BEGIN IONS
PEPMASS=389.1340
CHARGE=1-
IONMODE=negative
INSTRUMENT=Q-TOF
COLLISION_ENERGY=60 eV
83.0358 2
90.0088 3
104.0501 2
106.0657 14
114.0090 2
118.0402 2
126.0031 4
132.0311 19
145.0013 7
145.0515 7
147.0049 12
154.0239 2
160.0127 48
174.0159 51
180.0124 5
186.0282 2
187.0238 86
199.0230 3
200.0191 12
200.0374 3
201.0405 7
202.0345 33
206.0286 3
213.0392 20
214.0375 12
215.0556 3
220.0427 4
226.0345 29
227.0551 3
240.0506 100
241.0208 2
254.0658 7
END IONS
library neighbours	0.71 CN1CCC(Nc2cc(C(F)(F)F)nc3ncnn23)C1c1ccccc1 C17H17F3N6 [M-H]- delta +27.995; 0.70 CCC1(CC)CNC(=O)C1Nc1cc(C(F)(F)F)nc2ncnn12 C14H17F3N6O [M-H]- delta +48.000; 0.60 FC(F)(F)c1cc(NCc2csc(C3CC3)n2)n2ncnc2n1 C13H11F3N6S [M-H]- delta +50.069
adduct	[M-H]-
formula	C18H17F3N6O
precursor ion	C18H16F3N6O-
fragments	240.0506 C9H5F3N5-, 226.0345 C8H3F3N5-, 213.0392 C8H4F3N4-, 202.0345 C6H3F3N5-, 187.0238 C6H2F3N4-
smiles	Cc1ccc(N2CCCC(Nc3cc(C(F)(F)F)nc4ncnn34)C2=O)cc1
